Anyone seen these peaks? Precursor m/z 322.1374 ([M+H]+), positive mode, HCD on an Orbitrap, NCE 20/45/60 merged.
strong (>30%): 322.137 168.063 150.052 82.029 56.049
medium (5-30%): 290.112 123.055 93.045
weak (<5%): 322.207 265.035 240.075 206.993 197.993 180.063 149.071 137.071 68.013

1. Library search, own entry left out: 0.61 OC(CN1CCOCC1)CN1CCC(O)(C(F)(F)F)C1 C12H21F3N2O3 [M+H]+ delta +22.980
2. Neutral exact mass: 321.1300
3. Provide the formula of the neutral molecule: C13H18F3N3O3
4. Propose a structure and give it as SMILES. c1(OC)cc(N2CCC(O)(C(F)(F)F)CC2)nc(COC)n1
